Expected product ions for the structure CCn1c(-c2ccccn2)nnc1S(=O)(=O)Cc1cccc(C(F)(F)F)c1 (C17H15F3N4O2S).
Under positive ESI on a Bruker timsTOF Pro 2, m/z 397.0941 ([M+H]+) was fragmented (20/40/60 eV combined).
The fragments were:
30-100% | 159.042 [C8H6F3+] 285.095 397.095 [C17H16F3N4O2S+]
5-30% | 105.045 109.045 [C7H6F+] 161.052 217.074 218.073 238.079 245.083 265.089 305.102 313.127 333.133 369.064 [C15H12F3N4O2S+]
0-5% | 78.034 [C5H4N+]
